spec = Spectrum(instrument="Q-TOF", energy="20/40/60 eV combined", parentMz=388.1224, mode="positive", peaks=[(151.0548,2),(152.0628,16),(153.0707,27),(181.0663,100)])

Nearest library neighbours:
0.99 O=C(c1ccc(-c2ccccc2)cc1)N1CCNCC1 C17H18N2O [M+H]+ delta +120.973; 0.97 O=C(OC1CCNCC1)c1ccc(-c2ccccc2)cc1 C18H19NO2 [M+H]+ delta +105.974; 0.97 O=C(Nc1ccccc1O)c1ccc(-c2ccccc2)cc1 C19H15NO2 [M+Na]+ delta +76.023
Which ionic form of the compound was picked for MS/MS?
[M+H]+
Neutral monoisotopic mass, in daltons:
387.1140
What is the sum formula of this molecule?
C20H21NO5S
Annotate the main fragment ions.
181.0663 C13H9O+, 153.0707 C12H9+, 152.0628 C12H8+
Assigned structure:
COC(=O)C1(NC(=O)c2ccc(-c3ccccc3)cc2)CCS(=O)(=O)CC1
Name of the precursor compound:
methyl 4-{[1,1'-biphenyl]-4-amido}-1,1-dioxo-1lambda6-thiane-4-carboxylate
